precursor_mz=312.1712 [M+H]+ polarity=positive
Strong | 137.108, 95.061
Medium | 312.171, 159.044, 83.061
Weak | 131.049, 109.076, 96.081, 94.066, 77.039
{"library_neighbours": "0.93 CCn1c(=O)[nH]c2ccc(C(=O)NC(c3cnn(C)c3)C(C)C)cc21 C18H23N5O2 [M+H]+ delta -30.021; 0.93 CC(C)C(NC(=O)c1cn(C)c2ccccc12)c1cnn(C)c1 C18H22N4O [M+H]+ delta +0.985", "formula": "C18H21N3O2", "smiles": "Cc1cccc2c(C(=O)NC(c3cnn(C)c3)C(C)C)coc12", "instrument": "Bruker timsTOF Pro 2", "collision_energy": "20/40/60 eV combined", "ccs": "185.4"}
